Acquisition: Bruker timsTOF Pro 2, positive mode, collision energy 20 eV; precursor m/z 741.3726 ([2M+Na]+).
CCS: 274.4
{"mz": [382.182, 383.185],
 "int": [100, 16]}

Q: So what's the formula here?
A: C21H29NO2S
